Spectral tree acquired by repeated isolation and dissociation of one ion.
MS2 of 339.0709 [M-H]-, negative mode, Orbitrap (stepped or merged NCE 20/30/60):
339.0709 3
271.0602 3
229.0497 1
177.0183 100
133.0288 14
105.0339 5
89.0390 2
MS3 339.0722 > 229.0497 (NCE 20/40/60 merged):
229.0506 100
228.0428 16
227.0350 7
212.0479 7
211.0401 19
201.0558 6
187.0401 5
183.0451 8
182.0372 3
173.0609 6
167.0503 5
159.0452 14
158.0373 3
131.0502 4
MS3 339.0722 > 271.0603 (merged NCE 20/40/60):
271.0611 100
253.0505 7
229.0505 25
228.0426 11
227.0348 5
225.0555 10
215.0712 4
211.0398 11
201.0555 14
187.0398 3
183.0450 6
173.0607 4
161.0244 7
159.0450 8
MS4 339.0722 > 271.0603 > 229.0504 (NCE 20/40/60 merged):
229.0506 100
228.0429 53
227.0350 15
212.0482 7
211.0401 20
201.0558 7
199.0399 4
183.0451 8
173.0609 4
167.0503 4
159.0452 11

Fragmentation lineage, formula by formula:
C15H15O9- -(C2H6O5)-> C13H9O4-
C15H15O9- -(H4O4)-> C15H11O5- -(C2H2O)-> C13H9O4-
formula: C15H16O9
class: Phenylpropanoids and polyketides / Coumarins and derivatives
name: Cichoriin
smiles: O=c1ccc2cc(O)c(OC3OC(CO)C(O)C(O)C3O)cc2o1
